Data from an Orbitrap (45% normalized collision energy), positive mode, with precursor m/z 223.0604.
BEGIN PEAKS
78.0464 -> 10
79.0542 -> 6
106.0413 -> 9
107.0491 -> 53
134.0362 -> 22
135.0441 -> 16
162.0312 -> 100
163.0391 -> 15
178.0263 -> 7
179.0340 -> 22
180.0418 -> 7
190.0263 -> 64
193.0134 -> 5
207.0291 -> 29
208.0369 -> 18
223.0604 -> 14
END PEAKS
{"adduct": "[M+H]+", "neutral_mass": "222.0528", "candidate_formulas": "C11H10O5 (+1.4 ppm), C9H12F2O2S (+2.3 ppm), C12H14S2 (-2.6 ppm), C8H11FO6 (-3.8 ppm), C12H6N4O (-4.7 ppm); 6 CHNOPSFCl formulas within 5 ppm", "formula": "C11H10O5", "neutral_losses": "CH3 (a methyl radical) to 208.0369", "class": "Hydroxycoumarins", "np_class": "Shikimates and Phenylpropanoids > Coumarins", "smiles": "COc1cc2ccc(=O)oc2c(OC)c1O", "name": "Isofraxidin", "reported_from": "Eleutherococcus senticosus, Artemisia minor, Artemisia annua, Toona ciliata, among others"}
